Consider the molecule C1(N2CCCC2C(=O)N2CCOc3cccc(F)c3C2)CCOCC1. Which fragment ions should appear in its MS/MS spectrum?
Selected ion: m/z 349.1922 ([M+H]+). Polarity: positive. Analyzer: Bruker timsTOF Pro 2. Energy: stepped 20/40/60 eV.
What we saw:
#mass/charge;Int.
70.066;5
84.082;5
110.097;22
154.123;100
180.083;3
349.193;81
